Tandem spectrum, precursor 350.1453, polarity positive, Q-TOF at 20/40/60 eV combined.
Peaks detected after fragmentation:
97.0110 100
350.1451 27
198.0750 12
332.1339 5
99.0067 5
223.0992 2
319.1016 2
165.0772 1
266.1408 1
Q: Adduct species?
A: [M+H]+
Q: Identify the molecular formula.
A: C16H20FN5OS
Q: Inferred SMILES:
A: CN(CC1CC(F)CN1Cc1cccs1)C(=O)c1nccnc1N
